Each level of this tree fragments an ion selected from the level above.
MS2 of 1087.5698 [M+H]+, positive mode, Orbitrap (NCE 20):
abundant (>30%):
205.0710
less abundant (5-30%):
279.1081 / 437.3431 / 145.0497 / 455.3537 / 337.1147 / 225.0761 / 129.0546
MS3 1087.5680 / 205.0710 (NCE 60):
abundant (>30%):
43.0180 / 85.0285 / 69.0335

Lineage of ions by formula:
C54H87O22+, minus C46H74O16 gives C8H13O6+
{"formula": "C54H86O22", "class": "Terpene glycosides", "smiles": "CC(=O)OC1C(O)COC(OC2C(C)OC(OC3C(OC4C(OC5CCC6(C)C(CCC7(C)C6CC=C6C8CC(C)(C)CCC8(C(=O)O)CCC67C)C5(C)CO)OC(CO)C(O)C4O)OCC(O)C3O)C(O)C2O)C1O"}
